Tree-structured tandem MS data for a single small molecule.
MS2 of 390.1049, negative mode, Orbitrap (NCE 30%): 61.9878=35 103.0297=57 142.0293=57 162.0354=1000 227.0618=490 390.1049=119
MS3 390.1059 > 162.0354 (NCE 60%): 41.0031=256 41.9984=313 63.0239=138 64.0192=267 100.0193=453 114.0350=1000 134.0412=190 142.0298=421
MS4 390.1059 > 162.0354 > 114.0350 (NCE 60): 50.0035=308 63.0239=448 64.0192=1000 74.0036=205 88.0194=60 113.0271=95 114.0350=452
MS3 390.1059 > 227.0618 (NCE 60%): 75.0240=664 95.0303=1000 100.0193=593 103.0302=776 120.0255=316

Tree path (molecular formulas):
C22H14F2N3O2- -(C10H10F2N2O2)-> C12H4N- -(C4)-> C8H4N-
1. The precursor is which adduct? [M-H]-
2. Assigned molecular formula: C22H15F2N3O2
3. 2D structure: O=C(NC(c1cccc(F)c1)c1ccccn1)c1cc(=O)[nH]c2ccc(F)cc12
